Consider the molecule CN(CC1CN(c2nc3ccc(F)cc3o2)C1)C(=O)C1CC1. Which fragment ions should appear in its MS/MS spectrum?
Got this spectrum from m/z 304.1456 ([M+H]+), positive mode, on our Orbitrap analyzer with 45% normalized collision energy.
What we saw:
ABUNDANT, >30%: 69.0334 [C4H5O+] 236.1194 [C12H15FN3O+] 152.1069 [C9H14NO+] 205.0771 [C11H10FN2O+] | LESS ABUNDANT, 5-30%: 165.0458 [C8H6FN2O+] 84.0807 [C5H10N+] 44.0495 [C2H6N+] 112.0756 [C6H10NO+] | LOW ABUNDANCE, <5%: 41.0386 [C3H5+] 304.1458 [C16H19FN3O2+] 134.0399 193.0771 [C10H10FN2O+] 72.0806 [C4H10N+]
